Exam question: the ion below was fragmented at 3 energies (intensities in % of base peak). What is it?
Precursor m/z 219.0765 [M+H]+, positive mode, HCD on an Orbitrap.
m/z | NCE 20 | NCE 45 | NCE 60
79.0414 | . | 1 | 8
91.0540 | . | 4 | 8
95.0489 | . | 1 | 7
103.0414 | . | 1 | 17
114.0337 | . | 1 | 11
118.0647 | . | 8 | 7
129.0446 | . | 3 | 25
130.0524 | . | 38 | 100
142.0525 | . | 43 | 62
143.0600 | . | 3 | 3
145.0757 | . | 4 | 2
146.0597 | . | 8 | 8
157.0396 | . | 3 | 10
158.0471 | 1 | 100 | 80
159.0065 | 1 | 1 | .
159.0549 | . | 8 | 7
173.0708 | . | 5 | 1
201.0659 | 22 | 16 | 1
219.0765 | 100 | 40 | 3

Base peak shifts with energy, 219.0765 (C11H11N2O3+) first, then 130.0524 (C8H6N2+) at the top of the ramp.
- Assign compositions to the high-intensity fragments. 201.0659 C11H9N2O2+; 158.0471 C9H6N2O+; 157.0396 C9H5N2O+; 142.0525 C9H6N2+; 130.0524 C8H6N2+; 129.0446 C8H5N2+
- Chemical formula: C11H10N2O3
- Which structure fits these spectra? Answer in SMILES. COc1ccc(-n2ccc(C(=O)O)n2)cc1
- Can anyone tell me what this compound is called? 1-(4-methoxyphenyl)-1H-pyrazole-3-carboxylic acid
